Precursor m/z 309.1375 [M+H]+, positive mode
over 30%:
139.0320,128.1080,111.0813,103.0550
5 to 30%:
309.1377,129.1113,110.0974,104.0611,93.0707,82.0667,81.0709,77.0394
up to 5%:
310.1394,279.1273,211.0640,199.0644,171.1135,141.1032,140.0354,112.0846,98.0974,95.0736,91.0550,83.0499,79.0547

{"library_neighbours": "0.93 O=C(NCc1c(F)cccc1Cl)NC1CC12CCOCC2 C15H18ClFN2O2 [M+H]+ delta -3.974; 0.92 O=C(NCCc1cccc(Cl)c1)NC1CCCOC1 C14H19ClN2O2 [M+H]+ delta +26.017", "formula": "C16H21ClN2O2", "precursor_ion": "C16H22ClN2O2+", "rdbe": "7", "smiles": "CC(NC(=O)NC1CC12CCOCC2)c1ccc(Cl)cc1", "instrument": "Bruker timsTOF Pro 2", "collision_energy": "stepped 20/40/60 eV", "ccs": "170.9"}
